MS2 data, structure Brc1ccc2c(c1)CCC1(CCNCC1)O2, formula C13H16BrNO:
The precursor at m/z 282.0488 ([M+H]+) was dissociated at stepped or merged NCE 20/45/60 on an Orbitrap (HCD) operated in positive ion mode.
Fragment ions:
STRONG (30-100%):
184.9596 [C7H6BrO+] 282.0490 [C13H17BrNO+]
MEDIUM (5-30%):
56.0493 [C3H6N+] 70.0649 [C4H8N+] 98.0962 [C6H12N+]
WEAK (0-5%):
44.0494 [C2H6N+] 78.0460 [C6H6+] 118.0410 [C8H6O+]
